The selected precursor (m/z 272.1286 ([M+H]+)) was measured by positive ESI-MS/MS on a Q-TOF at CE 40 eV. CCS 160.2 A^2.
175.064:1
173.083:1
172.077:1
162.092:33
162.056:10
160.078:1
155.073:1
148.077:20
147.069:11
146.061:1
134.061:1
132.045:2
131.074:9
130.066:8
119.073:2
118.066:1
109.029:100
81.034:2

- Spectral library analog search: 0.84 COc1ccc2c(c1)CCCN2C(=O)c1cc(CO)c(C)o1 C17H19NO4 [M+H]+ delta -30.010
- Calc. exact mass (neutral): 271.1208
- Anyone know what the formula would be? C16H17NO3
- Precursor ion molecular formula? C16H18NO3+
- Main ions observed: 162.092 C10H12NO+, 162.056 C9H8NO2+, 148.077 C9H10NO+, 147.069 C9H9NO+, 109.029 C6H5O2+
- Best-matching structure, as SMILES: COc1ccc2c(c1)CCCN2C(=O)c1occc1C
- Which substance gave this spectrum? 6-methoxy-1-(3-methylfuran-2-carbonyl)-1,2,3,4-tetrahydroquinoline
